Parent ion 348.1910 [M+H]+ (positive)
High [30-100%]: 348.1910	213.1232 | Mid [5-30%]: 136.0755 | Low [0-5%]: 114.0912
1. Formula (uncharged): C18H25N3O4
2. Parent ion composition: C18H26N3O4+
3. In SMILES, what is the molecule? COc1ccccc1N1CC(C(=O)NCC2CN(C)CCO2)CC1=O
4. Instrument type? Orbitrap ID-X
5. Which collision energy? NCE 20
